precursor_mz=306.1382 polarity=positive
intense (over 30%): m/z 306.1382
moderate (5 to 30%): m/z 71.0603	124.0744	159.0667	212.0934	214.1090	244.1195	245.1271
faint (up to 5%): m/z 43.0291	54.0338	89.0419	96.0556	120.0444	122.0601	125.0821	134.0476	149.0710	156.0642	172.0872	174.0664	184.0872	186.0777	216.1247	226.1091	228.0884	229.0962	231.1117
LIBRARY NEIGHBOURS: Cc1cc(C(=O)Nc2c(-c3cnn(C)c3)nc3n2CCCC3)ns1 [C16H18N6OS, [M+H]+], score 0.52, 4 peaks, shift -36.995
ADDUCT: [M+H]+
NEUTRAL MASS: 305.1310
CANDIDATE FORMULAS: C14H19N5OS (-0.4 ppm), C9H19F4N5S (+3.9 ppm), C9H14F3N9 (-4.9 ppm); 15 CHNOPSFCl formulas within 5 ppm
FORMULA: C14H19N5OS
PRECURSOR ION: C14H20N5OS+
FRAGMENTS: 245.1271 C12H15N5O+; 244.1195 C12H14N5O+; 214.1090 C11H12N5+; 212.0934 C11H10N5+; 124.0744 C5H8N4+
SMILES: CCSC(C)c1nc(N)nc(Nc2ccccc2OC)n1
INSTRUMENT: Orbitrap ID-X
COLLISION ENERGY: merged NCE 20/45/60
